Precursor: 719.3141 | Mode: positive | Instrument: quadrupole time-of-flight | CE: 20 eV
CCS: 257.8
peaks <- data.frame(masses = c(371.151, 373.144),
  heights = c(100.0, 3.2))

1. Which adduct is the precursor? [2M+Na]+
2. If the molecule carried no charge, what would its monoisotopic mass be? 348.1620
3. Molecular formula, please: C17H24N4O2S
4. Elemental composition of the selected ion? C34H48N8NaO4S2+
